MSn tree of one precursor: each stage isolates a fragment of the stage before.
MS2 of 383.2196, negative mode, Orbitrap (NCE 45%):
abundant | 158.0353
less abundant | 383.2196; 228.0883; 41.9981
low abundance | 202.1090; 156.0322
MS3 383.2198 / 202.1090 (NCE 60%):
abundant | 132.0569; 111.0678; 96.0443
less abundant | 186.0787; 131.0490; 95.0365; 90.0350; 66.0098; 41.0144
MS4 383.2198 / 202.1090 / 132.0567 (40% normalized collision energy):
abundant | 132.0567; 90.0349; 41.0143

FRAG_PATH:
C20H27N6O2-, minus C10H15NO2 gives C10H12N5-
What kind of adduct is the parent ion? [M-H]-
Candidate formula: C20H28N6O2
Q: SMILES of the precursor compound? CN(C)c1ncn(-c2cccc(NC(=O)N3CCC(C4CCOCC4)C3)c2)n1
